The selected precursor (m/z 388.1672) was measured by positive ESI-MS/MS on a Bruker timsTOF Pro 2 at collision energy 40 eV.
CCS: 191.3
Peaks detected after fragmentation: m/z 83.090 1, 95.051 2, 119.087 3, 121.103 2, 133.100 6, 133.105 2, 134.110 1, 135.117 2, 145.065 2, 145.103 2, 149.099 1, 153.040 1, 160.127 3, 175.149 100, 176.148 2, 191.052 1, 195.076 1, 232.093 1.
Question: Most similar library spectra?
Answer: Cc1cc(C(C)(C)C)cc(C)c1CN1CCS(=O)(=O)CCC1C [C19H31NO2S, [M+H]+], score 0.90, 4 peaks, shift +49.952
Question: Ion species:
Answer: [M+Na]+
Question: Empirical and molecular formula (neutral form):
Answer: C18H27N3O3S
Question: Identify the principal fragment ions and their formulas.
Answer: 175.149 C13H19+
Question: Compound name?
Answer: 5-[(4-tert-butyl-2,6-dimethylphenyl)methanesulfonyl]-4-propyl-4H-1,2,4-triazol-3-ol
Question: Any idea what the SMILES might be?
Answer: CCCn1c(O)nnc1S(=O)(=O)Cc1c(C)cc(C(C)(C)C)cc1C
